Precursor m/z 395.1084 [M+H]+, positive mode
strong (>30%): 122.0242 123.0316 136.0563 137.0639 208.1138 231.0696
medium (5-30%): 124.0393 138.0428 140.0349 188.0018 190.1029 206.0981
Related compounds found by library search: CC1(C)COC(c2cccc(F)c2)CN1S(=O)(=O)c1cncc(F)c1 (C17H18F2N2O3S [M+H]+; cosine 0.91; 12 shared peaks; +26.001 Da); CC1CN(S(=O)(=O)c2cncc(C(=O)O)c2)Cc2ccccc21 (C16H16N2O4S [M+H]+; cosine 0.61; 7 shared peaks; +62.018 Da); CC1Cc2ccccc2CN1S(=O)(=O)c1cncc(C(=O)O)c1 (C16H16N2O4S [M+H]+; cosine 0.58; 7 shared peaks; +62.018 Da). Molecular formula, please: C18H19FN2O5S. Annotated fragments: 208.1138 C12H15FNO+, 206.0981 C12H13FNO+, 190.1029 C12H13FN+, 136.0563 C8H7FN+, 124.0393 C6H6NO2+, 123.0316 C6H5NO2+, 122.0242 C6H4NO2+. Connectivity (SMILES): CC1(C)COC(c2cccc(F)c2)CN1S(=O)(=O)c1cncc(C(=O)O)c1. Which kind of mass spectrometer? Bruker timsTOF Pro 2. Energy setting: 40 eV. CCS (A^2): 181.3.
